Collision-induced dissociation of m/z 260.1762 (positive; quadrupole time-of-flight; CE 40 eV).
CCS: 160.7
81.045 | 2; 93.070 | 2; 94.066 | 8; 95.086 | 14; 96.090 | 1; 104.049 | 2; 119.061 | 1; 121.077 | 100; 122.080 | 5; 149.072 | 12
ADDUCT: [M+H]+
NEUTRAL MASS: 259.1685
FORMULA: C15H21N3O
SMILES: O=C(NCCC1=CCCC1)C1CCc2cn[nH]c2C1
